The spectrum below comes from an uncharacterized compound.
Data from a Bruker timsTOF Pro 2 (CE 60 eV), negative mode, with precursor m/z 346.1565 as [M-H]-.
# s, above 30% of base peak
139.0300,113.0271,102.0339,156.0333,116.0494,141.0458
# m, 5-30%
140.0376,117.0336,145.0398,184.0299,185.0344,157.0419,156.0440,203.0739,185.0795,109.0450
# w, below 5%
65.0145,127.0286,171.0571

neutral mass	347.1634
formula	C21H21N3O2
smiles	N#Cc1cccc(C(=O)NC(Cc2ccccc2)C(=O)N2CCCC2)c1
